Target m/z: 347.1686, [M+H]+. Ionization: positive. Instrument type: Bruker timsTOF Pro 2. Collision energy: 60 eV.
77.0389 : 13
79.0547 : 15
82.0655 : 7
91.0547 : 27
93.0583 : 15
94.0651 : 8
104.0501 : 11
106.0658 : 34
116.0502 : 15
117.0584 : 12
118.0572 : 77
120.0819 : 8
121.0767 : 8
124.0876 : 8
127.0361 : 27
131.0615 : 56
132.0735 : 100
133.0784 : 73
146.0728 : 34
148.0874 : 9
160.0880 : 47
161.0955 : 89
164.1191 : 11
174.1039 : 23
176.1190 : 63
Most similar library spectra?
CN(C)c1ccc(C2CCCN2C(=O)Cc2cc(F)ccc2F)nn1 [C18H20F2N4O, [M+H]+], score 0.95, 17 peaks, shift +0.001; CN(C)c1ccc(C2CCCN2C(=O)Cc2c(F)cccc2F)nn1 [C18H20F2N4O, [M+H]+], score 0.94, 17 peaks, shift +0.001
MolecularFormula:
C18H20F2N4O
Exercise: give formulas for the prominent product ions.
127.0361 C7H5F2+; 91.0547 C7H7+; 77.0389 C6H5+
What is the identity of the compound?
2-(2,3-difluorophenyl)-1-{2-[6-(dimethylamino)pyridazin-3-yl]pyrrolidin-1-yl}ethan-1-one
Tentative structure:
CN(C)c1ccc(C2CCCN2C(=O)Cc2cccc(F)c2F)nn1
